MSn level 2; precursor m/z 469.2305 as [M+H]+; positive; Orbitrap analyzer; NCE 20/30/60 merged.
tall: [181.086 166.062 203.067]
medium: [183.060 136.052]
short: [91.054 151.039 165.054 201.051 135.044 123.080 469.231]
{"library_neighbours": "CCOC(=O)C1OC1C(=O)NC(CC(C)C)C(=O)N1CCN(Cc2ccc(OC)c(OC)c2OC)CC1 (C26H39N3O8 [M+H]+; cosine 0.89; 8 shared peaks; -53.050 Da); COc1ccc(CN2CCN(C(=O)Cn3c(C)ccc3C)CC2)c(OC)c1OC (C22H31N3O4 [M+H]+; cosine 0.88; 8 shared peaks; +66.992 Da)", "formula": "C27H30F2N2O3", "precursor_ion": "C27H31F2N2O3+", "diagnostic_ions": "91.054 = benzyl/tropylium", "smiles": "COc1ccc(CN2CCN(C(c3ccc(F)cc3)c3ccc(F)cc3)CC2)c(OC)c1OC", "name": "lomerizine"}
